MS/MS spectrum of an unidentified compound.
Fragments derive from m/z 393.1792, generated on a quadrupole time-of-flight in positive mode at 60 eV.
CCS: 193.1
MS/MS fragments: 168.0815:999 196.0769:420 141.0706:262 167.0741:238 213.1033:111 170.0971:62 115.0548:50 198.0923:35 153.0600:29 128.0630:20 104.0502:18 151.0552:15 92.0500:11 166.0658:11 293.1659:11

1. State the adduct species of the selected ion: [M+H]+
2. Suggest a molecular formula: C21H23F3N2O2
3. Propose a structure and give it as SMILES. n1c(-c2ccccc2)ccc(C(=O)NC2CCCC(OCC(F)(F)F)C2)c1C
